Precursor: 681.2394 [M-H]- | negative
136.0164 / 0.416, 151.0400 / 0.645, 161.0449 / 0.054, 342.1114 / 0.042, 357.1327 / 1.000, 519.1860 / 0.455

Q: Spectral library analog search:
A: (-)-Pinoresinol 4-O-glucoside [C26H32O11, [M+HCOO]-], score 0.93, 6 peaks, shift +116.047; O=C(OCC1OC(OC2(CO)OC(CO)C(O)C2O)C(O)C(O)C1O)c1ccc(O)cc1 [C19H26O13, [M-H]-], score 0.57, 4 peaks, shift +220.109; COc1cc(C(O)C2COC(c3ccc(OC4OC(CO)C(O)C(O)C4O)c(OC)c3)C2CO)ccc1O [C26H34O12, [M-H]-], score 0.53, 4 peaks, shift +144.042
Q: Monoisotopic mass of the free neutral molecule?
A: 682.2473
Q: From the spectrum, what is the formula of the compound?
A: C32H42O16
Q: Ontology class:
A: Lignans, neolignans and related compounds > Lignan glycosides
Q: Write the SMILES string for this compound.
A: COc1cc(C2OCC3C(c4ccc(OC5OC(CO)C(O)C(O)C5O)c(OC)c4)OCC23)ccc1OC1OC(CO)C(O)C(O)C1O
Q: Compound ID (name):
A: Pinoresinol diglucoside
Q: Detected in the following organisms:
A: Eucommia ulmoides, Sedum sarmentosum, Eleutherococcus senticosus
Q: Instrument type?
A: Orbitrap ID-X
Q: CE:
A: NCE 15/20/60 merged
